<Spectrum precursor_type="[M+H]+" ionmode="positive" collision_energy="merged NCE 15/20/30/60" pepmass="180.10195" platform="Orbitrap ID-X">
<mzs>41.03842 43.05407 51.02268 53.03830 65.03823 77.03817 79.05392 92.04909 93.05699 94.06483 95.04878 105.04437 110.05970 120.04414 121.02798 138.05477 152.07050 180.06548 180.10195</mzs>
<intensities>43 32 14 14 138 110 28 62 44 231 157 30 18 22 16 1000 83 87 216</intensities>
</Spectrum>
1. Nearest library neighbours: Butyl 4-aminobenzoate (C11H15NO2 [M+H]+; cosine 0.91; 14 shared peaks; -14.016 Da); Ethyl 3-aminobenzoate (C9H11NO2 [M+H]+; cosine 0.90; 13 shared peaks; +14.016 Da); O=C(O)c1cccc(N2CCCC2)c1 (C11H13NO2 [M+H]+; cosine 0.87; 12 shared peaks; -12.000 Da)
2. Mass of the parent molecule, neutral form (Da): 179.0946
3. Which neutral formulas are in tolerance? C10H13NO2 (+0.3 ppm)
4. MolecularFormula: C10H13NO2
5. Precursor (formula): C10H14NO2+
6. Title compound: 3-[(propan-2-yl)amino]benzoic acid
7. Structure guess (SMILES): CC(C)Nc1cccc(C(=O)O)c1
